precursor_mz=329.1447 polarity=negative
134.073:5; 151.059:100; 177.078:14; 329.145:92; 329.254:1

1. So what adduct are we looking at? [M-H]-
2. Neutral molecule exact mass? 330.1514
3. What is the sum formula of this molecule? C17H22N4OS
4. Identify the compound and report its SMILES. Cc1nnc2n1CC(NC(=O)c1cc3c(s1)CCCCC3)CC2
5. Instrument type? Bruker timsTOF Pro 2
6. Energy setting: stepped 20/40/60 eV
7. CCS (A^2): 191.0
